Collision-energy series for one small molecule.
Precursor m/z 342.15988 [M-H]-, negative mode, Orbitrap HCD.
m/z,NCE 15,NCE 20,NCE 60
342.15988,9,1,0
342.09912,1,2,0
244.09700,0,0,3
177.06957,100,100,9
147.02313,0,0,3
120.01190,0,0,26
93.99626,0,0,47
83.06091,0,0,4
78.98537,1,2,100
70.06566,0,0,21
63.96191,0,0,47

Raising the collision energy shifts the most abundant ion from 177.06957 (C6H13N2O2S-) to 78.98537 (CH3O2S-).
fragments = 177.06957 C6H13N2O2S-; 120.01190 C3H6NO2S-; 93.99626 CH4NO2S-; 78.98537 CH3O2S-; 70.06566 C4H8N-; 63.96191 O2S-
formula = C14H25N5O3S
smiles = CCn1nc(C)c(NC(=O)N2CCCN(S(C)(=O)=O)CC2)c1C
